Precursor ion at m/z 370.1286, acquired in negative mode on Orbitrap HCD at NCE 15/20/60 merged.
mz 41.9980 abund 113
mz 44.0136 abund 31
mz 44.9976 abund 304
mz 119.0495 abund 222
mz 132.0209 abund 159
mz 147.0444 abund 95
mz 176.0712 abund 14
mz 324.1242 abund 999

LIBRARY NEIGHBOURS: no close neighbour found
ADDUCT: [M+HCOO]-
NEUTRAL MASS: 325.1314
CANDIDATE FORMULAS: C20H20FNS (+1.1 ppm), C19H19NO4 (-3.1 ppm), C8H20F4N5O2P (+4.1 ppm), C12H24NO7P (+4.2 ppm); 24 CHNOPSFCl formulas within 5 ppm
FORMULA: C19H19NO4
SMILES: COc1cccc2cc(C(=O)NCCC(O)c3ccccc3)oc12
